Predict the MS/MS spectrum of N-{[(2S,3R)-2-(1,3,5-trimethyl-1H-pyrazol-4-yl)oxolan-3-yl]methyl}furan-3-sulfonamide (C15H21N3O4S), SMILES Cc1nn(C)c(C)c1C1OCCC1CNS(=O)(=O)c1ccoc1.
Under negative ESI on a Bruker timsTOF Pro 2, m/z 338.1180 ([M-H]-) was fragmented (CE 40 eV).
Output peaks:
s (>30%): 130.981 [C4H3O3S-], 145.992 [C4H4NO3S-]
m (5-30%): 63.962 [O2S-], 64.970 [HO2S-], 77.965 [NO2S-], 149.108 [C9H13N2-], 206.131 [C11H16N3O-], 338.118 [C15H20N3O4S-]
Ion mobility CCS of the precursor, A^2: 179.6
